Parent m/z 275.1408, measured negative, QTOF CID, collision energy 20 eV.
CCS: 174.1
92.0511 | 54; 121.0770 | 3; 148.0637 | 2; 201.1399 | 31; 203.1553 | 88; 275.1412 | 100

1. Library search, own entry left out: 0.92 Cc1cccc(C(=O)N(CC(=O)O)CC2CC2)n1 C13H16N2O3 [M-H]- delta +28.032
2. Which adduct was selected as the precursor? [M-H]-
3. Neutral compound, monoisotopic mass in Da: 276.1474
4. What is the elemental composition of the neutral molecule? C15H20N2O3
5. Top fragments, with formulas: 203.1553 C13H19N2-; 201.1399 C13H17N2-; 121.0770 C7H9N2-; 92.0511 C6H6N-
6. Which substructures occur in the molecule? carboxylic acid; amide; pyridine
7. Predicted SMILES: Cc1cccc(C(=O)N(CC(=O)O)C2CCCCC2)n1
